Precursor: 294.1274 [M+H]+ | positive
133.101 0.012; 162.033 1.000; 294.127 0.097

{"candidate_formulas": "C12H13F2N7 (+0.3 ppm), C14H16F5N (-0.6 ppm), C14H19N3O2S (+1.1 ppm); 13 CHNOPSFCl formulas within 5 ppm", "formula": "C14H19N3O2S", "fragments": "162.033 C4H8N3O2S+", "smiles": "Cc1cc(C)cc(C(C)NS(=O)(=O)c2cn(C)cn2)c1", "instrument": "Orbitrap ID-X", "collision_energy": "NCE 20%"}
